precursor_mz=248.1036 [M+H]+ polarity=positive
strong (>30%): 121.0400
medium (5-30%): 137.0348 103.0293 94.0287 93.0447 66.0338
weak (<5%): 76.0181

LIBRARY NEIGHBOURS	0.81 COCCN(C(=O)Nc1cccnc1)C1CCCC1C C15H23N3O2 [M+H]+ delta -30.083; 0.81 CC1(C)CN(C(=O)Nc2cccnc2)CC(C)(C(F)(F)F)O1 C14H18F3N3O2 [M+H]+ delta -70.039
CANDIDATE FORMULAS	C12H13N3O3 (+2.6 ppm), C10H18NO4P (-4.1 ppm), C11H18ClNO3 (-4.8 ppm), C9H17ClF3NO (+5.0 ppm), C8H17F3NO2P (+5.8 ppm); 14 CHNOPSFCl formulas within 10 ppm
FORMULA	C12H13N3O3
FRAGMENTS	137.0348 C6H5N2O2+, 121.0400 C6H5N2O+, 93.0447 C5H5N2+
SMILES	Oc1cncc(-c2noc(C3CCCCO3)n2)c1
INSTRUMENT	Bruker timsTOF Pro 2
COLLISION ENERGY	60 eV
CCS	162.2
